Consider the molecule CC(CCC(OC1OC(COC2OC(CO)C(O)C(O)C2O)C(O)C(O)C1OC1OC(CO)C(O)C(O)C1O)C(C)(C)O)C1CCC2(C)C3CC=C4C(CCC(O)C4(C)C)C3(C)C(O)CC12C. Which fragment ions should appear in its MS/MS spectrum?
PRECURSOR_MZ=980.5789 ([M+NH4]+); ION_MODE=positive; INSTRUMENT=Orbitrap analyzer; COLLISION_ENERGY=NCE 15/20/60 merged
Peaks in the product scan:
85.028 = 46
97.028 = 12
119.085 = 11
145.049 = 38
163.060 = 26
325.113 = 100
423.362 = 30
441.372 = 23
459.383 = 13
